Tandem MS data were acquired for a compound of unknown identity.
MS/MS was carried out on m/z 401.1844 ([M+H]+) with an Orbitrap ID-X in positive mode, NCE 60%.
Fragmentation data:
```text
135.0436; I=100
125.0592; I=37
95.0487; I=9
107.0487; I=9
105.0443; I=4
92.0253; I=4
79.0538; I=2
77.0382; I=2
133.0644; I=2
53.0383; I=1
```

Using [M+H]+, the arithmetic 401.1844 - 1.0073 gives 400.1771 Da for M.
My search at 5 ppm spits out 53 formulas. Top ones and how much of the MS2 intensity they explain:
C18H21FN8O2 -0.1 ppm, 100%
C20H24F4N2O2 -0.7 ppm, 100%
C25H24N2O3 -3.9 ppm, 100%
Tie-break: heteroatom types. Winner C25H24N2O3 (-3.9 ppm, RDBE 15); runner-up C18H21FN8O2 needs more element kinds.
Going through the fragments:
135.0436 C8H7O2+, loss of C17H18N2O; methylenedioxybenzyl or methoxybenzoyl
107.0487 C7H7O+, loss of C18H18N2O2
95.0487 C6H7O+, loss of C19H18N2O2
92.0253 C6H4O+, loss of C19H21N2O2
The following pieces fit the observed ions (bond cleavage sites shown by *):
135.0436 *C(=O)c1cccc(OC)c1
Best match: N-[2-(1H-indol-3-yl)-2-(4-methoxyphenyl)ethyl]-3-methoxybenzamide (C25H24N2O3), SMILES COc1ccc(C(CNC(=O)c2cccc(OC)c2)c2c[nH]c3ccccc23)cc1
Likely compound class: Organoheterocyclic compounds > Indoles and derivatives
